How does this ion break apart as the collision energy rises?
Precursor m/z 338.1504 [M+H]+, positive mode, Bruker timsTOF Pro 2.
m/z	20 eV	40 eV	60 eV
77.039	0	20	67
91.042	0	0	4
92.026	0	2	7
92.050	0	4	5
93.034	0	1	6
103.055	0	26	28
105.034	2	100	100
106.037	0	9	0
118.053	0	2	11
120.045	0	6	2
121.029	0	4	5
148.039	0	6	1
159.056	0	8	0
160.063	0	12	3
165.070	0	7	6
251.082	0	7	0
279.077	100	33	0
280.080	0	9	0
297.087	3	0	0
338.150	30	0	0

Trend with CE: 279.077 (C16H11N2O3+) dominant early, 105.034 (C7H5O+) dominant late.
{"fragments": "279.077 C16H11N2O3+; 160.063 C9H8N2O+; 118.053 C7H6N2+; 105.034 C7H5O+; 77.039 C6H5+", "formula": "C19H19N3O3", "smiles": "CCN(C)C(=O)c1cccc(OCc2nnc(-c3ccccc3)o2)c1"}
